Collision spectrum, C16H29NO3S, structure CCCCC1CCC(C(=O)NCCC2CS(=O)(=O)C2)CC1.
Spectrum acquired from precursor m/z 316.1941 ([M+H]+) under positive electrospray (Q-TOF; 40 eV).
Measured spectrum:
69.0707 ... 10 [C5H9+]
81.0705 ... 4 [C6H9+]
83.0863 ... 100 [C6H11+]
84.0814 ... 6 [C5H10N+]
85.0892 ... 5 [C5H11N+]
97.1016 ... 39 [C7H13+]
133.0323 ... 3 [C5H9O2S+]
150.0591 ... 5 [C5H12NO2S+]
Collision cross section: 183.2
